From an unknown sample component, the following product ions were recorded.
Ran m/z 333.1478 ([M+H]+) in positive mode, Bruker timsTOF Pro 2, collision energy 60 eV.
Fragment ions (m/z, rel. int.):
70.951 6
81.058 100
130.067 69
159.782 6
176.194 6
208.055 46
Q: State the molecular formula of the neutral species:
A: C17H21ClN4O
Q: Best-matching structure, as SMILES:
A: Cn1ccnc1CN1CCC(C(=O)Nc2ccccc2Cl)CC1
